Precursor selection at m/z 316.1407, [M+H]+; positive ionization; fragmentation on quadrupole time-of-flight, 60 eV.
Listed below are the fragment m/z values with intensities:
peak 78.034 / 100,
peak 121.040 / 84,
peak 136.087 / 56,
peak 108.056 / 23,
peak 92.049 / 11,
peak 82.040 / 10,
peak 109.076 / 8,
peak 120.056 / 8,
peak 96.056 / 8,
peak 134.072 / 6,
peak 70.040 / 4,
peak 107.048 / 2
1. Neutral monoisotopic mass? 315.1331
2. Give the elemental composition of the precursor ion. C15H18N5O3+
3. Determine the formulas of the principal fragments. 136.087 C7H10N3+, 121.040 C6H5N2O+, 78.034 C5H4N+
4. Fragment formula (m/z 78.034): C5H4N+
5. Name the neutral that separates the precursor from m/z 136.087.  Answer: C8H8N2O3
6. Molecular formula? C15H17N5O3
7. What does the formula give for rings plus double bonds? 10
8. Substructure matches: ester, amide, methoxy, pyridine
9. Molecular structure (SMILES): COC(=O)C1CCc2nnc(C(=O)Nc3ccccn3)n2CC1
10. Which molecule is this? methyl 3-[(pyridin-2-yl)carbamoyl]-5H,6H,7H,8H,9H-[1,2,4]triazolo[4,3-a]azepine-7-carboxylate
